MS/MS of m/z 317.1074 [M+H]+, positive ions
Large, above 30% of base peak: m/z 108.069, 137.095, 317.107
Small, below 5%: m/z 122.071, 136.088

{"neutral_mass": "316.0994", "candidate_formulas": "C16H22Cl2O2 (+1.4 ppm), C15H16N4O2S (+2.3 ppm), C7H12F4N8O2 (-5.7 ppm), C17H14F2N2O2 (-7.0 ppm), C12H22F2O3S2 (+7.2 ppm); 62 CHNOPSFCl formulas within 10 ppm", "formula": "C15H16N4O2S", "smiles": "CN(C)c1ncccc1NS(=O)(=O)c1ccc(CC#N)cc1", "instrument": "Bruker timsTOF Pro 2", "collision_energy": "20 eV", "ccs": "171.9"}
